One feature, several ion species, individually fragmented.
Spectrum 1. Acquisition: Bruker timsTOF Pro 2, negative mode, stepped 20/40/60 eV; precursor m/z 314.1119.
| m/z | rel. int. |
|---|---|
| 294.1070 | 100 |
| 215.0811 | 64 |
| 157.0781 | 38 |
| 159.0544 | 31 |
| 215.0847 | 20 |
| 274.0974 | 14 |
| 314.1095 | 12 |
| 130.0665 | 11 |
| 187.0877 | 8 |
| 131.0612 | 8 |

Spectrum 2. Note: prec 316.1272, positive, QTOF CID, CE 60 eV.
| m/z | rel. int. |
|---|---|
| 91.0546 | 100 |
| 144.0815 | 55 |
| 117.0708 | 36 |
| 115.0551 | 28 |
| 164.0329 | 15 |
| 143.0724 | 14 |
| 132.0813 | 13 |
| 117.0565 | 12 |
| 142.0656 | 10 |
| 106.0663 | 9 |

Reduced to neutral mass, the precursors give 315.1192 from 314.1119 as [M-H]-, 315.1199 from 316.1272 as [M+H]+.
{"formula": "C14H16F3N3O2", "fragments": "from the [M+H]+ precursor, 164.0329 C6H5F3NO+, 143.0724 C10H9N+, 132.0813 C9H10N+, 117.0565 C8H7N+, 91.0546 C7H7+", "smiles": "Cc1cccc(NC2CCN(CC(F)(F)F)C2=O)c1C(N)=O"}
